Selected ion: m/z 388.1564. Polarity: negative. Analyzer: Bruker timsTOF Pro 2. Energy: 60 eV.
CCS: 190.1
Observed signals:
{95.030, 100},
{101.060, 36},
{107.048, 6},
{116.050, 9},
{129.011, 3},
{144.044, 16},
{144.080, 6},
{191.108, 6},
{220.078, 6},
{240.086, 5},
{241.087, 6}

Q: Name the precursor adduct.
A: [M+HCOO]-
Q: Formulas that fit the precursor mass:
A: C18H24F3NS (+0.1 ppm), C20H22FNO3 (-0.5 ppm), C11H24F2N5O3P (-0.8 ppm), C15H23ClFN5O (+2.0 ppm), C17H26ClNO4 (+9.2 ppm); 49 CHNOPSFCl formulas within 10 ppm
Q: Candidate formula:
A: C20H22FNO3
Q: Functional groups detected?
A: amide; benzene ring; aryl fluoride
Q: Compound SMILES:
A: C(=O)(NCc1cccc(COC2CCOCC2)c1)c1ccc(F)cc1
